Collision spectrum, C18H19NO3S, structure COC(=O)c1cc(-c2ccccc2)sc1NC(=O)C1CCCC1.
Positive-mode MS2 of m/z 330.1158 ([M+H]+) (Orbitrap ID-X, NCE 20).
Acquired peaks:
69.070 8
97.065 4
202.032 6
234.059 100
298.090 24
330.116 6
